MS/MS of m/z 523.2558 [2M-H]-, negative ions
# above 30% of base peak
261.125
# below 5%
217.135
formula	C14H18N2O3
groups	carboxylic acid, amide, pyridine, piperidine
smiles	O=C(O)CCC1CCCCN1C(=O)c1ccncc1
instrument	Bruker timsTOF Pro 2
collision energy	20 eV
ccs	223.9
